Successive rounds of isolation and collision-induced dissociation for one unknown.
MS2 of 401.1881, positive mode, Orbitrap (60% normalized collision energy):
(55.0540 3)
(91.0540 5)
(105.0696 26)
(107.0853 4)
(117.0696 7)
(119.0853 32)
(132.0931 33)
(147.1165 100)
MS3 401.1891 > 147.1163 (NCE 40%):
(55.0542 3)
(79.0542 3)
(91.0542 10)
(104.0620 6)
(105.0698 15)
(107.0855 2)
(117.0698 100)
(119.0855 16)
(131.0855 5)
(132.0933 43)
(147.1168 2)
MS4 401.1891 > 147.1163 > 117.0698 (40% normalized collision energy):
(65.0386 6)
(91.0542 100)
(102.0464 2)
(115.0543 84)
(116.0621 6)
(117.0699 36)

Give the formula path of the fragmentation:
C22H29N2O3S+ -(C11H14N2O3S)-> C11H15+ -(C2H6)-> C9H9+
adduct	[M+H]+
formula	C22H28N2O3S
name	1-(4-tert-butylbenzyl)-1-(1,1-dioxidotetrahydrothiophen-3-yl)-3-phenylurea
smiles	CC(C)(C)c1ccc(CN(C(=O)Nc2ccccc2)C2CCS(=O)(=O)C2)cc1
